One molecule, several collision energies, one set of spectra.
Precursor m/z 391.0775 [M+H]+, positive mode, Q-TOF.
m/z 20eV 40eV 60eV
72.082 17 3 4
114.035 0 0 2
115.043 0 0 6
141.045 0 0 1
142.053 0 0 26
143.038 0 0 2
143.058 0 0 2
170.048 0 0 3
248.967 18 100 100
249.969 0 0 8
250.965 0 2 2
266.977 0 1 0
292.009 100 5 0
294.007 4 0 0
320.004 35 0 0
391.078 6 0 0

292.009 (C12H11BrN3O+) dominates at low energy and 248.967 (C10H6BrN2O+) at high energy.
Q: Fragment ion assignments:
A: 320.004 C13H11BrN3O2+, 292.009 C12H11BrN3O+, 248.967 C10H6BrN2O+, 142.053 C9H6N2+, 72.082 C4H10N+
Q: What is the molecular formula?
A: C17H19BrN4O2
Q: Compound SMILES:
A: CC(NC(=O)c1ccn(-c2cccc(Br)c2)n1)C(=O)N1CCCC1
Q: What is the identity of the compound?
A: 1-(3-bromophenyl)-N-[(2S)-1-oxo-1-(pyrrolidin-1-yl)propan-2-yl]-1H-pyrazole-3-carboxamide
